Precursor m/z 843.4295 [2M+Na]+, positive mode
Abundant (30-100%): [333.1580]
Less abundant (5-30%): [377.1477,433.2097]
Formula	C24H30N2O4
Fragments	433.2097 C24H30N2NaO4+; 377.1477 C20H22N2NaO4+; 333.1580 C19H22N2NaO2+
Smiles	CC(C)(C)OC(=O)N1CCC(NC(=O)c2ccc(COc3ccccc3)cc2)CC1
Instrument	Bruker timsTOF Pro 2
Collision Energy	60 eV
Ccs	285.5
